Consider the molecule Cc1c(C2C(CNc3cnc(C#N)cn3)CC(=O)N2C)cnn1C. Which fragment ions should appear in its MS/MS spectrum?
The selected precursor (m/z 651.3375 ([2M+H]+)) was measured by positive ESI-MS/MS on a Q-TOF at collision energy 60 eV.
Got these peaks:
- tall [over 30%]: 110.0605 [C6H8NO+]	135.0927 [C8H11N2+]	163.0867 [C9H11N2O+]	194.1295 [C10H16N3O+]	206.1293 [C11H16N3O+]
- medium [5 to 30%]: 149.1096 [C9H13N2+]	175.0887 [C10H11N2O+]
